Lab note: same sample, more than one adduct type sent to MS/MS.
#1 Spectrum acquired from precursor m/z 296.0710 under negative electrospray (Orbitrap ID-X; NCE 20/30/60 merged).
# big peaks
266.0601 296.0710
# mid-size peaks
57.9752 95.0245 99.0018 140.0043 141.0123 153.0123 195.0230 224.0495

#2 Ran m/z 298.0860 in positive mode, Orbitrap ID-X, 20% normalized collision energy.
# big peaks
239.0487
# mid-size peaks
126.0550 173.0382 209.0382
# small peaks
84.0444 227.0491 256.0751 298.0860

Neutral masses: 297.0783 from 296.0710 as [M-H]-, 297.0787 from 298.0860 as [M+H]+.
Formula	C12H15N3O4S
Fragments	from the [M-H]- precursor, 266.0601 C11H12N3O3S-, 224.0495 C9H10N3O2S-, 153.0123 C6H5N2OS-, 140.0043 C5H4N2OS-, 99.0018 C3H3N2S-
Smiles	CC(=O)N1CC(C(=O)Nc2ncc(C3(O)COC3)s2)C1
